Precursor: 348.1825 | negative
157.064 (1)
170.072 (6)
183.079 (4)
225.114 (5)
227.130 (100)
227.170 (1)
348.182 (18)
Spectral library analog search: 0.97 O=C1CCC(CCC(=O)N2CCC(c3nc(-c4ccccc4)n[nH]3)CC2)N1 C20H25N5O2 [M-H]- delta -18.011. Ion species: [M-H]-. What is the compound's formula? C20H23N5O. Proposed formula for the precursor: C20H22N5O-. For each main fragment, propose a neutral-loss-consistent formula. 227.130 C13H15N4-, 225.114 C13H13N4-, 183.079 C11H9N3-, 170.072 C10H8N3-. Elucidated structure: Cc1cc(C(=O)N2CCC(c3nc(-c4ccccc4)n[nH]3)CC2)c(C)[nH]1. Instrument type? Orbitrap ID-X. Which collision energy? stepped or merged NCE 20/30/60.
